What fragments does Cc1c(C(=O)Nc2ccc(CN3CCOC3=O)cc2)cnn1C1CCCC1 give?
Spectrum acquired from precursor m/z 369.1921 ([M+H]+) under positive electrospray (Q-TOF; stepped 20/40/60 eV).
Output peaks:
**Intense, 30-100%** 109.040 [C5H5N2O+] 177.103 [C10H13N2O+] 282.161 [C17H20N3O+]
**Moderate, 5-30%** 100.040 [C4H6NO2+] 106.066 [C7H8N+] 369.193 [C20H25N4O3+]
**Faint, 0-5%** 163.124
Collision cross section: 184.4
